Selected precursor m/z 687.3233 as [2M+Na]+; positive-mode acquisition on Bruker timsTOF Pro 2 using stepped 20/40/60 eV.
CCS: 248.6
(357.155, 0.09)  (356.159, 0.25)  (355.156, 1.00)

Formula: C17H24N4OS
Fragments: 355.156 C17H24N4NaOS+
